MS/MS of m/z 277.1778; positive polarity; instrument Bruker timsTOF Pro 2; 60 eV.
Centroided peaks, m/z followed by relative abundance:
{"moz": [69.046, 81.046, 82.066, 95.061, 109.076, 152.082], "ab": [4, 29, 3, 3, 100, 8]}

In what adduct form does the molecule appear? [M+H]+. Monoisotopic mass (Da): 276.1699. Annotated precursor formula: C13H21N6O+. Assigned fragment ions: 152.082 C7H10N3O+, 109.076 C6H9N2+, 95.061 C5H7N2+, 81.046 C4H5N2+, 69.046 C3H5N2+. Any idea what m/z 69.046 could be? C3H5N2+. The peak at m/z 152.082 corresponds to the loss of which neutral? C6H11N3. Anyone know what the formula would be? C13H20N6O. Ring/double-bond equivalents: 7. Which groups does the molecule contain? amide; imidazole. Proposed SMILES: CC(C)(C)n1cnc(C(=O)NCCCc2ncc[nH]2)n1. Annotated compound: 1-tert-butyl-N-[3-(1H-imidazol-2-yl)propyl]-1H-1,2,4-triazole-3-carboxamide.
